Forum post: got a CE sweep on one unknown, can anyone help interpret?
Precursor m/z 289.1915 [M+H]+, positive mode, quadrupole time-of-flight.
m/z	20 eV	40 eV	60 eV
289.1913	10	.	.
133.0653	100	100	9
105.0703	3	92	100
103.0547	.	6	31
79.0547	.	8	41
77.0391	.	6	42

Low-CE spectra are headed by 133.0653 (C9H9O+); high-CE spectra are headed by 105.0703 (C8H9+).
1. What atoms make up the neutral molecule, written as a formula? C17H24N2O2
2. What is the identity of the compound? 2-[1-(2,6-dimethylbenzoyl)azepan-4-yl]acetamide
3. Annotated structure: Cc1cccc(C)c1C(=O)N1CCCC(CC(N)=O)CC1
